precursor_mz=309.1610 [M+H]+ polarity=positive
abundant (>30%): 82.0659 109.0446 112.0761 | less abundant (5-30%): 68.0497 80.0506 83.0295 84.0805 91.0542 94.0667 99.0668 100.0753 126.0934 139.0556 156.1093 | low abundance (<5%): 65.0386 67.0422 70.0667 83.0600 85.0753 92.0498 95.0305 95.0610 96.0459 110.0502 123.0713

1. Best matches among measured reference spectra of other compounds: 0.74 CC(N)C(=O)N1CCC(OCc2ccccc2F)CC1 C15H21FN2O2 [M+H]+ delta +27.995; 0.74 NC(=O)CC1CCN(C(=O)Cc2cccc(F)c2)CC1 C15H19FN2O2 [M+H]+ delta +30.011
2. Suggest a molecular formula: C16H21FN2O3
3. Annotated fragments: 112.0761 C6H10NO+; 109.0446 C7H6F+; 91.0542 C7H7+; 83.0295 C5H4F+; 82.0659 C5H8N+
4. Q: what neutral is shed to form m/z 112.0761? C10H12FNO2
5. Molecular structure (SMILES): Cc1ccc(F)c(OCC(=O)N2CC3OCCN(C)C3C2)c1
6. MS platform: Bruker timsTOF Pro 2
7. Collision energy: 60 eV
8. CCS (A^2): 167.9
